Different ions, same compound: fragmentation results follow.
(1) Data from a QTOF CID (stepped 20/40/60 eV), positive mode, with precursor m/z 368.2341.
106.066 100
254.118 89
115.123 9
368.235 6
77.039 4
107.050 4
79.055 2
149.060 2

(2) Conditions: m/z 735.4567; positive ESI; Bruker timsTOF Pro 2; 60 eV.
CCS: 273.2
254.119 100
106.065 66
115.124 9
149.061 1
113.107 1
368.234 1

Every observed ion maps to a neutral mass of 367.2268 from 368.2341 as [M+H]+, 367.2247 from 735.4567 as [2M+H]+.
FORMULA: C22H29N3O2
FRAGMENTS: from the [2M+H]+ precursor, 254.119 C16H16NO2+, 115.124 C6H15N2+, 106.065 C7H8N+
SMILES: CCN1CCN(Cc2ccc(NC(=O)CCOc3ccccc3)cc2)CC1
NAME: N-{4-[(4-ethylpiperazin-1-yl)methyl]phenyl}-3-phenoxypropanamide
